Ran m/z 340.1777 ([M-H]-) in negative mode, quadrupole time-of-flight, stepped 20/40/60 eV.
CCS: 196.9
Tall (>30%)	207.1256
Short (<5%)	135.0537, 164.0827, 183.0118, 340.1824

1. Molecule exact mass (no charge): 341.1852
2. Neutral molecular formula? C18H23N5O2
3. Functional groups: amide, pyridine, pyrrolidine, pyrimidine
4. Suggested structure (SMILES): Cc1ccncc1CC(=O)N1CCC(c2cc(O)nc(N(C)C)n2)C1
